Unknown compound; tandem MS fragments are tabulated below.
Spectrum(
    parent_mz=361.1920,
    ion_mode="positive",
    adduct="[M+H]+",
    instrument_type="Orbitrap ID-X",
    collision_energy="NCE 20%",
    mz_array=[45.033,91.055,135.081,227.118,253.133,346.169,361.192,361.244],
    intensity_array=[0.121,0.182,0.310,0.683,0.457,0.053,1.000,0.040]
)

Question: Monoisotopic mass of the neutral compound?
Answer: 360.1849
Question: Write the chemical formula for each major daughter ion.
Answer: 346.169 C19H23FN2O3+; 253.133 C16H17N2O+; 227.118 C14H15N2O+; 135.081 C6H12FO2+; 91.055 C4H8FO+; 45.033 C2H5O+
Question: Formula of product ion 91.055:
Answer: C4H8FO+
Question: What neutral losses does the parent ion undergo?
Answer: CH3 (a methyl radical) to 346.169
Question: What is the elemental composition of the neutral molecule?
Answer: C20H25FN2O3
Question: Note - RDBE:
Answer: 9
Question: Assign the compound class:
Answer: Benzene and substituted derivatives / Styrenes
Question: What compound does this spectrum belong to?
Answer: Flobetapir
Question: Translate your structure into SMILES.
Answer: CNc1ccc(C=Cc2ccc(OCCOCCOCCF)nc2)cc1
